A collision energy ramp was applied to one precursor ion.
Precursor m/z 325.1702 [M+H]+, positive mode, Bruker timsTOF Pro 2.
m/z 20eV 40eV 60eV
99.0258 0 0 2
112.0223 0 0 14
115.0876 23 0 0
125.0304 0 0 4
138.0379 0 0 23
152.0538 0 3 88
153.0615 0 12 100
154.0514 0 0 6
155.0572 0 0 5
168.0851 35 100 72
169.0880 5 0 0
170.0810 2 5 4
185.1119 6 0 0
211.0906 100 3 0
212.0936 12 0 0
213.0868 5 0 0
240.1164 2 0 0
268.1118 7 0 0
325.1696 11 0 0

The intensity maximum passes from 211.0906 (C10H15N2OS+) at low energy to 153.0615 (C8H11NS+) at high energy.
FRAGMENTS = 211.0906 C10H15N2OS+; 168.0851 C9H14NS+; 153.0615 C8H11NS+; 152.0538 C8H10NS+; 138.0379 C7H8NS+; 115.0876 C5H11N2O+; 112.0223 C5H6NS+
FORMULA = C15H24N4O2S
SMILES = CC(NC(=O)NCC(=O)NC1CC1)c1nc(C(C)(C)C)cs1
